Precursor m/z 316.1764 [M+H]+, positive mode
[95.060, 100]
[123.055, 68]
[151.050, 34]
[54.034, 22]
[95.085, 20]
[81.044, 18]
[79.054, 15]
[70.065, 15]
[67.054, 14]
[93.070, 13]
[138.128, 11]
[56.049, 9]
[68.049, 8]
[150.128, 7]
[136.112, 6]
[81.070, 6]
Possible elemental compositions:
C16H21N5O2 (-1.3 ppm), C11H22ClN9 (+1.4 ppm), C13H27F2NO3S (+3.7 ppm), C13H22FN5O3 (-4.9 ppm); 12 CHNOPSFCl formulas within 5 ppm
Which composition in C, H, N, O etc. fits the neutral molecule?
C16H21N5O2
What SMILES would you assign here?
Cc1cn2nnc(C(=O)N3CCCC3C3CCCC3)c2c(=O)[nH]1
Instrument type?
Orbitrap ID-X
Which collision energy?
NCE 60%
